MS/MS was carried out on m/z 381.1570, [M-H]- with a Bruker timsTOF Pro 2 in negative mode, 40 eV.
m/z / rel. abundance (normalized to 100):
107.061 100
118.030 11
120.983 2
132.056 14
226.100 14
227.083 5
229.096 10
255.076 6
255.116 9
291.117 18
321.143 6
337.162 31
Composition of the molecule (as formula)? C20H22N4O4
Assigned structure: Cc1ncc(C(=O)Nc2cccc(C(=O)N3CCCCC3C(=O)O)c2)c(C)n1
